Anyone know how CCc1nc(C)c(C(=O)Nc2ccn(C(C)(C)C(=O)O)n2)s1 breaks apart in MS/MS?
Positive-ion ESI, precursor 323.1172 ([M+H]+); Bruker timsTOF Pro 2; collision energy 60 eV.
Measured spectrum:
LARGE [above 30% of base peak]: 110.0357 [C4H4N3O+]	113.0302 [C5H7NS+]	126.0380 [C6H8NS+]	128.0538 [C6H10NS+] | MEDIUM [5-30%]: 70.9959	73.0116	82.0408 [C3H4N3+]	150.0671 [C7H8N3O+]	154.0329 [C7H8NOS+]	219.0708 [C10H11N4S+] | SMALL [below 5%]: 100.0223 [C4H6NS+]	136.0087 [C6H4N2S+]
CCS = 169.7
